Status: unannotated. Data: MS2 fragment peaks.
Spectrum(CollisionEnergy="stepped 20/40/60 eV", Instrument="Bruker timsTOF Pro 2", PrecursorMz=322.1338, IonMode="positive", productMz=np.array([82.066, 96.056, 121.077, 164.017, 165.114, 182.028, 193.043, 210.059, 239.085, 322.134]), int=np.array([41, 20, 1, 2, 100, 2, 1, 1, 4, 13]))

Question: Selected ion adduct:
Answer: [M+H]+
Question: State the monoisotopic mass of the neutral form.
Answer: 321.1259
Question: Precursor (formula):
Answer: C14H20N5O2S+
Question: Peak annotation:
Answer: 165.114 C8H13N4+, 96.056 C4H6N3+, 82.066 C5H8N+
Question: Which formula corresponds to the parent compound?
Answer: C14H19N5O2S
Question: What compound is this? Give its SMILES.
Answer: CCOC(=O)c1csc(C2CCCN2Cc2ncnn2C)n1
Question: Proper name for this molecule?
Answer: ethyl 2-{1-[(1-methyl-1H-1,2,4-triazol-5-yl)methyl]pyrrolidin-2-yl}-1,3-thiazole-4-carboxylate
